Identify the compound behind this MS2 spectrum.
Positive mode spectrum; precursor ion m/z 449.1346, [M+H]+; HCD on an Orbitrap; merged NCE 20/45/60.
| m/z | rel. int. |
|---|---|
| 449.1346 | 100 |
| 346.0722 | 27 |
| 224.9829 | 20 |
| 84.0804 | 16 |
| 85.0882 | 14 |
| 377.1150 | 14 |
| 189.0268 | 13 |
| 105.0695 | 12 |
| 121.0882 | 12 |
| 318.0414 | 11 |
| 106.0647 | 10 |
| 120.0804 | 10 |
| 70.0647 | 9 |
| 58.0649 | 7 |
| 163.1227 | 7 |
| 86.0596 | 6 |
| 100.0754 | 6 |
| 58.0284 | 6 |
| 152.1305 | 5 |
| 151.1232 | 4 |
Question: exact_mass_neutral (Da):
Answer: 448.1280
Question: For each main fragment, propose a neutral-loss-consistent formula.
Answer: 346.0722 C15H15F3NO3S+; 224.9829 C7H4F3O3S+; 121.0882 C8H11N+; 120.0804 C8H10N+; 106.0647 C7H8N+; 105.0695 C8H9+; 85.0882 C5H11N+; 84.0804 C5H10N+
Question: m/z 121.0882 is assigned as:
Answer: C8H11N+
Question: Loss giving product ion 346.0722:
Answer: C4H9NO2
Question: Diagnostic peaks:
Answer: 84.0804 = tetrahydropyridinium (piperidine type); 70.0647 = pyrrolinium (proline/pyrrolidine immonium)
Question: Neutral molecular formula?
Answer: C19H23F3N2O5S
Question: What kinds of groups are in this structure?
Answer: lactam; sulfonamide; benzene ring; piperidine; morpholine; pyrrolidine; trifluoromethyl
Question: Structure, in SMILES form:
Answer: CC1OC2(CC3CCC(C2)N3S(=O)(=O)c2ccc(OC(F)(F)F)cc2)CN(C)C1=O
